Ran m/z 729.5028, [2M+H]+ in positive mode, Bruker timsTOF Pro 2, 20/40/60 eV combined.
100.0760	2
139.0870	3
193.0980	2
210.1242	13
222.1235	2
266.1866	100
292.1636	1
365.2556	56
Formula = C19H32N4O3
Precursor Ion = C38H65N8O6+
Fragments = 365.2556 C19H33N4O3+; 266.1866 C14H24N3O2+; 210.1242 C10H16N3O2+
Smiles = COCCn1cc(C2C(CNC3CCOC3)CC(=O)N2C(C)(C)C)cn1
